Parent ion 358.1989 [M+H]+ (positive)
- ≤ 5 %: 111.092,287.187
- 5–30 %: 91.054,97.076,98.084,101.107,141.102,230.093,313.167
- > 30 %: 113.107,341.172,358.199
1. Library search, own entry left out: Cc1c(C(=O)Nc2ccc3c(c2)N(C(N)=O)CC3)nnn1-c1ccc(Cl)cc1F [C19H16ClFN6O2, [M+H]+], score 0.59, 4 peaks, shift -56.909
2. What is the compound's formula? C17H23N7O2
3. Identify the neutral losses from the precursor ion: H3N (ammonia) to 341.172
4. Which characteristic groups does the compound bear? amide, tertiary amine, benzene ring, piperazine
5. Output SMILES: CN1CCN(CC(=O)Nc2c(C(N)=O)nnn2Cc2ccccc2)CC1
6. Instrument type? Orbitrap ID-X
7. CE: 20% (normalized)
